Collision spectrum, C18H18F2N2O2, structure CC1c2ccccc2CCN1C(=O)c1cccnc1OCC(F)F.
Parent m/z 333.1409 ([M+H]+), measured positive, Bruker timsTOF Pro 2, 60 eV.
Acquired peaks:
#1 76.0190 ... 0.169
#2 78.0346 ... 0.134
#3 91.0546 ... 0.481
#4 94.0292 ... 0.188
#5 96.0249 ... 1.000
#6 110.0405 ... 0.124
#7 116.0623 ... 0.152
#8 122.0241 ... 0.218
#9 138.0355 ... 0.182
#10 158.0418 ... 0.195
#11 166.0306 ... 0.270
#12 186.0367 ... 0.350
